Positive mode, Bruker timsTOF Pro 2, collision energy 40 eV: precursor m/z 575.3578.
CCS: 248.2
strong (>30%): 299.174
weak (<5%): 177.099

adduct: [2M+Na]+
formula: C16H24N2O2
rdbe: 6
